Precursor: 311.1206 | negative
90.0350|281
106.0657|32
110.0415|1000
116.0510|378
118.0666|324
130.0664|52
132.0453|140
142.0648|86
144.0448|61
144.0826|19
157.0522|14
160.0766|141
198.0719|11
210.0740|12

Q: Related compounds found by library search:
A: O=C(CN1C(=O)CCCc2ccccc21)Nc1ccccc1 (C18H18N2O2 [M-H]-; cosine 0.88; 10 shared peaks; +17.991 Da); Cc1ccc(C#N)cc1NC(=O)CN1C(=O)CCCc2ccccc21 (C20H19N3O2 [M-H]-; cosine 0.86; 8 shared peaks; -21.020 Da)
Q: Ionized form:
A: [M-H]-
Q: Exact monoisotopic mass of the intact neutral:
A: 312.1274
Q: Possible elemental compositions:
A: C18H17FN2O2 (+1.5 ppm), C10H24N4O3S2 (-3.5 ppm), C15H21FN2O2S (-9.3 ppm); 39 CHNOPSFCl formulas within 10 ppm
Q: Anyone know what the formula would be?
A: C18H17FN2O2
Q: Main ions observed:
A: 160.0766 C10H10NO-; 118.0666 C8H8N-; 116.0510 C8H6N-; 110.0415 C6H5FN-; 90.0350 C6H4N-
Q: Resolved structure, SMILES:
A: O=C(CN1C(=O)CCCc2ccccc21)Nc1cccc(F)c1
Q: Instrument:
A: Bruker timsTOF Pro 2
Q: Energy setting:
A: 60 eV
Q: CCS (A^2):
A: 175.0
